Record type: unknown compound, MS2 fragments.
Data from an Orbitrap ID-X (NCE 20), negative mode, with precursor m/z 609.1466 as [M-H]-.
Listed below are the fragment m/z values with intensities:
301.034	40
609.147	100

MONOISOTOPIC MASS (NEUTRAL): 610.1534
Which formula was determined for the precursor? C27H29O16-
Assignment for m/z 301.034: C15H9O7-
What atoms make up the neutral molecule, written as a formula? C27H30O16
SMILES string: C1(O)C(OCC2OC(Oc3c(-c4ccc(O)c(O)c4)oc4cc(O)cc(O)c4c3=O)C(O)C(O)C2O)OC(C)C(O)C1O
